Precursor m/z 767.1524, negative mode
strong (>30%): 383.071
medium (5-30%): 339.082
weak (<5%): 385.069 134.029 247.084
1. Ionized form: [2M-H]-
2. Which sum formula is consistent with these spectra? C16H17FN2O6S
3. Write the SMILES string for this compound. O=C(O)C1CS(=O)(=O)CCN1C(=O)C1CCN(c2ccc(F)cc2)C1=O
4. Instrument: Bruker timsTOF Pro 2
5. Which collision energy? 20 eV
6. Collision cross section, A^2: 257.8
